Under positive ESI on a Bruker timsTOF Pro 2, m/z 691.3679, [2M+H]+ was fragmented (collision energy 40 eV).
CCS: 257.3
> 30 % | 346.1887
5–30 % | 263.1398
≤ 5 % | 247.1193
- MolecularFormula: C17H23N5O3
- Precursor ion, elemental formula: C34H47N10O6+
- Which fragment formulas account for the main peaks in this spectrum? 346.1887 C17H24N5O3+, 263.1398 C14H19N2O3+
- SMILES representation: COC1CC(c2nncn2C)N(C(=O)c2noc3c2CCCCC3)C1
